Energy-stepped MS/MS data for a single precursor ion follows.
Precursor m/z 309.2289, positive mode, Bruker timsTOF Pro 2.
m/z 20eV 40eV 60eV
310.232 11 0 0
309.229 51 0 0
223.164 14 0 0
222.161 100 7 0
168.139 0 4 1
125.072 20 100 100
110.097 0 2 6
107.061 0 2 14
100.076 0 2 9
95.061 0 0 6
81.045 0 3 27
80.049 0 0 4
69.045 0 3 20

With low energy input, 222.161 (C12H20N3O+) is the prominent product ion; with high energy input, 125.072 (C6H9N2O+) is.
Question: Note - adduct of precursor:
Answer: [M+H]+
Question: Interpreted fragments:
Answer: 222.161 C12H20N3O+; 125.072 C6H9N2O+; 107.061 C6H7N2+; 81.045 C4H5N2+; 69.045 C3H5N2+
Question: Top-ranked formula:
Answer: C16H28N4O2
Question: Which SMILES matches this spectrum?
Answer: OC(CN1CCC(CN2CCOCC2)CC1)Cn1cccn1
